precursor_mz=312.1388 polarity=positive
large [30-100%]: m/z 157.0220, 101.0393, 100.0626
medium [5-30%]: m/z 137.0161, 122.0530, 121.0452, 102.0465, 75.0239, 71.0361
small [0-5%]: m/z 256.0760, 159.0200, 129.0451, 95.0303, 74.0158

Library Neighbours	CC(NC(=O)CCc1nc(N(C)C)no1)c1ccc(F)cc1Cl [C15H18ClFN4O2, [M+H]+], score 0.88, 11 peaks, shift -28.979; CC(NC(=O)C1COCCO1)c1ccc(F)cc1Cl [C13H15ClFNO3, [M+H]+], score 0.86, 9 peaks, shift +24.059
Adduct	[M+H]+
Neutral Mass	311.1313
Formula	C14H19ClFN5
Smiles	CC(NCc1nnnn1C(C)(C)C)c1ccc(F)cc1Cl
Instrument	Bruker timsTOF Pro 2
Collision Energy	20/40/60 eV combined
Ccs	243.9
